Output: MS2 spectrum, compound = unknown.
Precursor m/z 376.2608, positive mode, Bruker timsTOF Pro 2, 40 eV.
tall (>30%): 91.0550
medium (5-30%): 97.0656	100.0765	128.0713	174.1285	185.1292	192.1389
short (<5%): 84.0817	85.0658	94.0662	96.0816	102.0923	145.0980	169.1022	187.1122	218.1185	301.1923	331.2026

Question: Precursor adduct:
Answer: [M+H]+
Question: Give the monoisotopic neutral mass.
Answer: 375.2522
Question: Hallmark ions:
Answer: 91.0550 = benzyl/tropylium
Question: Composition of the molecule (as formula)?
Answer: C21H33N3O3
Question: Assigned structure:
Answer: C1CC(CNC(=O)N2CCC(COCc3ccccc3)C2)(N(C)C)CCO1
